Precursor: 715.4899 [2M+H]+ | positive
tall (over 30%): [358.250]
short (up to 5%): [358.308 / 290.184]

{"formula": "C21H31N3O2", "fragments": "358.250 C21H32N3O2+", "instrument": "Bruker timsTOF Pro 2", "collision_energy": "40 eV", "ccs": "290.8"}
